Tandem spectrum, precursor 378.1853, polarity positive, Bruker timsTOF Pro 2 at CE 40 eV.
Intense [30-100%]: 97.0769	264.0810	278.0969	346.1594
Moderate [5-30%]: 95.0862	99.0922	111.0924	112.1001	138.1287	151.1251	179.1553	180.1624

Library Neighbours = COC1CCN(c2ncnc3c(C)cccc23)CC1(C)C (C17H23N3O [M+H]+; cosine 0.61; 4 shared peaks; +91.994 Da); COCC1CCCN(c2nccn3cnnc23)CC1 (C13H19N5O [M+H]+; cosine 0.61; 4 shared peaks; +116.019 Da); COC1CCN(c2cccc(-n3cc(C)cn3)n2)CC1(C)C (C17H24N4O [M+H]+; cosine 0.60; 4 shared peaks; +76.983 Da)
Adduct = [M+H]+
Neutral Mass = 377.1773
Candidate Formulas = C19H27N3O3S (+1.9 ppm), C18H29ClFNO4 (+2.9 ppm), C13H29F2N3O5S (-4.2 ppm), C13H30Cl2FN5O2 (+5.2 ppm); 69 CHNOPSFCl formulas within 10 ppm
Formula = C19H27N3O3S
Smiles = COC(CN1CCN(S(=O)(=O)c2ccccc2C#N)CC1)C1CCCC1
Name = 2-{[4-(2-cyclopentyl-2-methoxyethyl)piperazin-1-yl]sulfonyl}benzonitrile
